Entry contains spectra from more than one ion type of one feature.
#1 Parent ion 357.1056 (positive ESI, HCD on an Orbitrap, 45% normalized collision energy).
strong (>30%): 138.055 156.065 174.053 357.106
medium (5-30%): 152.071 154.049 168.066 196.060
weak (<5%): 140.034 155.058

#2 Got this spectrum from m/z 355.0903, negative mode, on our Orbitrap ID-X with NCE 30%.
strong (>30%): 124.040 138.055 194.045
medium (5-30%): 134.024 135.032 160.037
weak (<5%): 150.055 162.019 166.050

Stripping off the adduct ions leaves 356.0983 from 357.1056 as [M+H]+; 356.0976 from 355.0903 as [M-H]-.
1. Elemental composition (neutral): C16H15F3N2O4
2. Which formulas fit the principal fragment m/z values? from the [M-H]- precursor, 194.045 C9H8NO4-, 160.037 C7H5F3N-, 138.055 C7H8NO2-, 135.032 C7H5NO2-, 124.040 C6H6NO2-
3. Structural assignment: COc1cn(CC(=O)Nc2cccc(C(F)(F)F)c2)c(CO)cc1=O
